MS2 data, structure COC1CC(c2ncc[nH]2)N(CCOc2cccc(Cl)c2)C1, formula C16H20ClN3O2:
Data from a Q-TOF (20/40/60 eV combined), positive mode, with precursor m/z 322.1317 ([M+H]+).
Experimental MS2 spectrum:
#Peak m/z	Int.	Ion
78.035	22	C5H4N+
94.066	206	C6H8N+
96.081	26	C6H10N+
222.069	347	C12H13ClNO+
254.095	1000	C13H17ClNO2+
322.132	88	C16H21ClN3O2+
